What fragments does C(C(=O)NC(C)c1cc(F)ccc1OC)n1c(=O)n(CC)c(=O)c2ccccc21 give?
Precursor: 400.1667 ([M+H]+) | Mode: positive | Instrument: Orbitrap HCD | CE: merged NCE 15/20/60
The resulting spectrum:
mz,intensity
95.0489,3
103.0540,29
123.0603,4
132.0444,37
133.0647,3
138.0475,35
150.0549,11
153.0710,100
203.0816,12
231.0767,44
248.1032,5
